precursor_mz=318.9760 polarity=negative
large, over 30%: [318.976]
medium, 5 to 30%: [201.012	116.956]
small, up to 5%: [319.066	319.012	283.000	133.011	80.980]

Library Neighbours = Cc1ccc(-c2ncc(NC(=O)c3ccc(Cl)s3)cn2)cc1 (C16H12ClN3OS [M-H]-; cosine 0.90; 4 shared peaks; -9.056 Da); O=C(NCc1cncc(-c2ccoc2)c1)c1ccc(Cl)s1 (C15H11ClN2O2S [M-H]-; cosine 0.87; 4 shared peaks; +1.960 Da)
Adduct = [M-H]-
Formula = C14H9ClN2OS2
Precursor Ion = C14H8ClN2OS2-
Fragments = 283.000 C14H7N2OS2-, 116.956 C4H2ClS-
Groups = amide, benzene ring, thiophene, thiazole, aryl chloride
Smiles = s1cc(-c2ccccc2)nc1NC(=O)c1ccc(Cl)s1
Instrument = Orbitrap ID-X
Collision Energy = 20% (normalized)
